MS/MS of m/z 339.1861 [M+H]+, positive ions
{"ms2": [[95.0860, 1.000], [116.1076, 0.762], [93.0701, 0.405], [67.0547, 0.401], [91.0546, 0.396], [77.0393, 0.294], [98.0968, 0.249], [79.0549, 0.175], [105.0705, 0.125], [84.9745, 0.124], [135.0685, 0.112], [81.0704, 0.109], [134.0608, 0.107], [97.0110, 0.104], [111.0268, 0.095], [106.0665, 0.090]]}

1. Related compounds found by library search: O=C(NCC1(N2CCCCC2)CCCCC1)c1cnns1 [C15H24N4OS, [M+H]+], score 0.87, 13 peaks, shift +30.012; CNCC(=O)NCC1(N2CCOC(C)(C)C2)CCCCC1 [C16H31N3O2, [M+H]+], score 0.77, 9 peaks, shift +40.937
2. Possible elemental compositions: C11H21F3N8O (-0.6 ppm), C9H26N10S2 (+1.5 ppm), C16H26N4O2S (+3.5 ppm), C19H28FO2P (-6.7 ppm), C21H26N2S (-8.4 ppm); 33 CHNOPSFCl formulas within 10 ppm
3. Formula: C16H26N4O2S
4. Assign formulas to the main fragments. 116.1076 C6H14NO+, 95.0860 C7H11+, 93.0701 C7H9+, 91.0546 C7H7+, 67.0547 C5H7+
5. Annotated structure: CC1(C)CN(C2(CNC(=O)c3cnns3)CCCCC2)CCO1
6. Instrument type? Bruker timsTOF Pro 2
7. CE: 60 eV
8. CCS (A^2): 180.5
